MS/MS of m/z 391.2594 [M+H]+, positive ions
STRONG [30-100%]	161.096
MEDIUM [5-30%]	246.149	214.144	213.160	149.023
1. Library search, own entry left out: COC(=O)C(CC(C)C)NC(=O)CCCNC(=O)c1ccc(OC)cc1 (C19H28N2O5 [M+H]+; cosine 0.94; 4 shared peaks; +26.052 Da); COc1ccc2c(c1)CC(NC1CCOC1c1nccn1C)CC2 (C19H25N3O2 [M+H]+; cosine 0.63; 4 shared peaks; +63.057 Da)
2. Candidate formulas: C22H34N2O4 (+0.7 ppm), C15H34N8O2S (-1.1 ppm), C20H39O5P (-3.6 ppm), C23H35FN2S (+4.2 ppm); 17 CHNOPSFCl formulas within 5 ppm
3. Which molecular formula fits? C22H34N2O4
4. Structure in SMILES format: COC(=O)C(CC(C)C)NC(=O)CCCNC(=O)c1ccc(C(C)(C)C)cc1
5. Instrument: Orbitrap ID-X
6. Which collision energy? 30% (normalized)
